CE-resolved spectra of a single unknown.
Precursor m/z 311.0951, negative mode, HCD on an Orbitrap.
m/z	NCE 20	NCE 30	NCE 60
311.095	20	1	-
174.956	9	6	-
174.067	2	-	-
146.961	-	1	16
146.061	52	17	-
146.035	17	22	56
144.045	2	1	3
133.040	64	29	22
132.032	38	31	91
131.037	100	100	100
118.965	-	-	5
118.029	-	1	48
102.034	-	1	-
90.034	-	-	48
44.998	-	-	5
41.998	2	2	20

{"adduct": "[M-H]-", "formula": "C16H13FN4O2", "smiles": "CC(C(=O)Nc1ccc(F)cc1)n1nnc2ccccc2c1=O"}
